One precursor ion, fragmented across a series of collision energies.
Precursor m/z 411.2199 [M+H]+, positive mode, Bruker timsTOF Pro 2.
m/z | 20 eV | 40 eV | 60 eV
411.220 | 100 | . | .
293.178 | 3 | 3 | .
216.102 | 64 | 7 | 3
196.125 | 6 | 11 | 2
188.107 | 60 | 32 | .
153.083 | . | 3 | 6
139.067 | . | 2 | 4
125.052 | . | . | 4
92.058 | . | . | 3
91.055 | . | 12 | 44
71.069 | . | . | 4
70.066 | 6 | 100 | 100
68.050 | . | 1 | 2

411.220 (C23H28FN4O2+) is most intense at low collision energy but is overtaken by 70.066 (C4H8N+) at high collision energy.
- For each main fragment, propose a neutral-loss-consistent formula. 216.102 C13H14NO2+, 196.125 C10H15FN3+, 188.107 C12H14NO+, 91.055 C7H7+, 70.066 C4H8N+
- Candidate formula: C23H27FN4O2
- SMILES: O=C(C1CCCN1C(=O)Cc1ccccc1)N1CCCN(c2ncccc2F)CC1
